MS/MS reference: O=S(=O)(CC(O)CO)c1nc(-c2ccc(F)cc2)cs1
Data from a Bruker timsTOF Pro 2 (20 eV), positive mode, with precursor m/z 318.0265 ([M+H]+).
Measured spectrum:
179.0206 40
180.0286 91
218.0435 35
225.9796 999 C9H5FNOS2+
243.9903 231 C9H7FNO2S2+
258.0064 36 C10H9FNO2S2+
282.0060 69 C12H9FNO2S2+
300.0161 403 C12H11FNO3S2+
318.0268 505 C12H13FNO4S2+
Ion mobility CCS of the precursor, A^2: 166.6
